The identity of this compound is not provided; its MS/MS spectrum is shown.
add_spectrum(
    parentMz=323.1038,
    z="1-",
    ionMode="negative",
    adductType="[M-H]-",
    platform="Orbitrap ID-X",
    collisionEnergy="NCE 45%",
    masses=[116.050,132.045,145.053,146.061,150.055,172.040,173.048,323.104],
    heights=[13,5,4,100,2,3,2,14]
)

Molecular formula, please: C18H16N2O4. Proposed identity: methyl 3-{[(5-methyl-1,2-benzisoxazol-3-yl)acetyl]amino}benzoate. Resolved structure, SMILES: COC(=O)c1cccc(NC(=O)Cc2noc3ccc(C)cc23)c1.
